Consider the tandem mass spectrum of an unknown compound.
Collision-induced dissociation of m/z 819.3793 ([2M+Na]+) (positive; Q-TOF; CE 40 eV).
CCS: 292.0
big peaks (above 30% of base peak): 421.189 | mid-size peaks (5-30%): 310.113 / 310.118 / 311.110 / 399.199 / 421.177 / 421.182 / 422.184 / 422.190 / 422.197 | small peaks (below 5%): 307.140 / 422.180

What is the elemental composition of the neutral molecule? C21H26N4O4. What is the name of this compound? 1-{3-[3-methyl-1-(propan-2-yl)-1H-pyrazole-4-amido]benzoyl}piperidine-2-carboxylic acid. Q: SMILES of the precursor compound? Cc1nn(C(C)C)cc1C(=O)Nc1cccc(C(=O)N2CCCCC2C(=O)O)c1.
